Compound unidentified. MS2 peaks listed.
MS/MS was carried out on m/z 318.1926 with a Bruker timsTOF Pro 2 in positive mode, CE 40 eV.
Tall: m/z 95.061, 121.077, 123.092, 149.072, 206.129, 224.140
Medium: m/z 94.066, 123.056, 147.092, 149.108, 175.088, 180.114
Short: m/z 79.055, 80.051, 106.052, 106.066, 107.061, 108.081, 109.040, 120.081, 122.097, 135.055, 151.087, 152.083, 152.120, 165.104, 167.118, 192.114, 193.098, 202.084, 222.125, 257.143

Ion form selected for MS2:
[M+H]+
For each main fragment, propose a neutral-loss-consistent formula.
224.140 C11H18N3O2+; 121.077 C7H9N2+; 95.061 C5H7N2+
Precursor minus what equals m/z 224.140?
C5H6N2
Determine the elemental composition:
C16H23N5O2
Inferred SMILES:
Cc1n[nH]cc1CN(C)C(=O)c1c2c(nn1C)C(C)OC(C)C2
